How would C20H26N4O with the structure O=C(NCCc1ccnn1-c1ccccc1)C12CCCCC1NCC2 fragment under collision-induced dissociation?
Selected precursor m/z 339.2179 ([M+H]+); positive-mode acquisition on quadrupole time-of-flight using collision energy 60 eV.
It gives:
High (> 30 %) | 95.086 [C7H11+],124.113 [C8H14N+]
Mid (5–30 %) | 67.054 [C5H7+],77.039 [C6H5+],79.054 [C6H7+],81.070 [C6H9+],82.065 [C5H8N+],96.081 [C6H10N+],122.097 [C8H12N+],130.066,159.092 [C10H11N2+],171.092 [C11H11N2+]
